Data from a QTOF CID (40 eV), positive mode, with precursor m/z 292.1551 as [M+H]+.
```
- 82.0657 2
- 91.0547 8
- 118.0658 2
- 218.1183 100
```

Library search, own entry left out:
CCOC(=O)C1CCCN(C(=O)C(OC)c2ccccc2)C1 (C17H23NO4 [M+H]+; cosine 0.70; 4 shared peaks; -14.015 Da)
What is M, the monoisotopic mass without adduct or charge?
291.1471
Which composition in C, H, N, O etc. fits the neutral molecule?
C16H21NO4
Which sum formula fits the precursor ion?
C16H22NO4+
What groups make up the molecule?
carboxylic acid; amide; benzene ring; piperidine
Canonical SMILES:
CCOC(C(=O)N1CCC(C(=O)O)CC1)c1ccccc1
Give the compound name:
1-(2-ethoxy-2-phenylacetyl)piperidine-4-carboxylic acid
